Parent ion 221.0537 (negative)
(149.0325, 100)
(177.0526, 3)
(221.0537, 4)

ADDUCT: [M-H]-
FORMULA: C8H9F3N2O2
SMILES: Cc1cc(C(F)(F)F)nn1CCC(=O)O
NAME: 3-[5-methyl-3-(trifluoromethyl)-1H-pyrazol-1-yl]propanoic acid
INSTRUMENT: Orbitrap ID-X
COLLISION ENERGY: NCE 20%
